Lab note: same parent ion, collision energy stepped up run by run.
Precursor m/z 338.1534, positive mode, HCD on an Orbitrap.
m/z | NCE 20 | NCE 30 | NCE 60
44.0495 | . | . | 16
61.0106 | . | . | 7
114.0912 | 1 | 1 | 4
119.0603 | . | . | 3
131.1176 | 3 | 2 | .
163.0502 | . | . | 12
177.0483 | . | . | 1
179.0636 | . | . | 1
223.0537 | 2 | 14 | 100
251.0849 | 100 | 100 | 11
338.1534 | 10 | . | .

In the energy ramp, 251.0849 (C12H15N2O2S+) starts as the base peak and 223.0537 (C10H11N2O2S+) ends as it.
What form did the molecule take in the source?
[M+H]+
Key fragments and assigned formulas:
251.0849 C12H15N2O2S+; 223.0537 C10H11N2O2S+; 44.0495 C2H6N+
Suggest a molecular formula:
C16H23N3O3S
What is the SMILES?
CCOC(=O)c1ccc(NC(=S)NCCN2CCOCC2)cc1
